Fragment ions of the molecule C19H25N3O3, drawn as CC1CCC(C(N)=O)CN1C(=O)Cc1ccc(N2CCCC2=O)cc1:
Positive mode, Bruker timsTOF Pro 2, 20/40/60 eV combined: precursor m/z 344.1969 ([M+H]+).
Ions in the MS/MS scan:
98.097, 34 [C6H12N+]
106.065, 22 [C7H8N+]
114.092, 13 [C6H12NO+]
126.092, 52 [C7H12NO+]
131.086, 11 [C10H11+]
143.118, 81 [C7H15N2O+]
174.092, 100 [C11H12NO+]
202.087, 23 [C12H12NO2+]
299.175, 7 [C18H23N2O2+]
327.170, 20 [C19H23N2O3+]
344.196, 80 [C19H26N3O3+]
